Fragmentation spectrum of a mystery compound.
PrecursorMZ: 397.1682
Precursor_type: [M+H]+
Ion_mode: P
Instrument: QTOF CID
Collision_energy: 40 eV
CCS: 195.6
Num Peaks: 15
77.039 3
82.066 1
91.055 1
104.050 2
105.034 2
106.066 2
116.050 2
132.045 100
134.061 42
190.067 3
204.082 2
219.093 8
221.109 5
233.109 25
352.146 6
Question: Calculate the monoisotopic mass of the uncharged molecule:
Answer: 396.1598
Question: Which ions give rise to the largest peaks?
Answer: 352.146 C20H19FN3O2+; 233.109 C13H14FN2O+; 221.109 C12H14FN2O+; 219.093 C12H12FN2O+; 134.061 C8H8NO+
Question: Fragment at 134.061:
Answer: C8H8NO+
Question: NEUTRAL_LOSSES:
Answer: CH3NO (formamide (or NH3 + CO)) to 352.146
Question: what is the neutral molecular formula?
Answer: C21H21FN4O3
Question: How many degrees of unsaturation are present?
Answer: 13
Question: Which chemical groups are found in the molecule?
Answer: amide; aniline nitrogen; benzene ring; piperidine; aryl fluoride
Question: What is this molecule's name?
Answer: 2-({2-[4-(6-fluoro-1,2-benzoxazol-3-yl)piperidin-1-yl]-2-oxoethyl}amino)benzamide
Question: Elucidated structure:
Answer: NC(=O)c1ccccc1NCC(=O)N1CCC(c2noc3cc(F)ccc23)CC1
